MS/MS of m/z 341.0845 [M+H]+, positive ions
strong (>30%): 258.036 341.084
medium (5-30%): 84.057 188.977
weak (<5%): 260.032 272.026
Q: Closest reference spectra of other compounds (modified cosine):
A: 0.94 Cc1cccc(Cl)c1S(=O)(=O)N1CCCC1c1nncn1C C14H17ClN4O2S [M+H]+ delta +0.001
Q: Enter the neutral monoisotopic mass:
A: 340.0761
Q: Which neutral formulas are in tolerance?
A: C8H12F3N8O2P (-0.2 ppm), C10H18FN4O4PS (+0.5 ppm), C14H17ClN4O2S (+3.4 ppm), C15H16O9 (-6.5 ppm), C11H13ClN8O3 (-7.9 ppm); 106 CHNOPSFCl formulas within 10 ppm
Q: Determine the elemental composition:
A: C14H17ClN4O2S
Q: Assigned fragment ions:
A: 258.036 C11H13ClNO2S+; 188.977 C7H6ClO2S+; 84.057 C3H6N3+
Q: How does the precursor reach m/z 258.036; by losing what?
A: C3H5N3
Q: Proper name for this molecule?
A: 3-[1-(3-chloro-4-methylbenzenesulfonyl)pyrrolidin-2-yl]-4-methyl-4H-1,2,4-triazole
Q: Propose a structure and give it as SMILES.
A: Cc1ccc(S(=O)(=O)N2CCCC2c2nncn2C)cc1Cl
Q: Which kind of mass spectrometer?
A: Bruker timsTOF Pro 2
Q: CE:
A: 20 eV
Q: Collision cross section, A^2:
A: 176.6
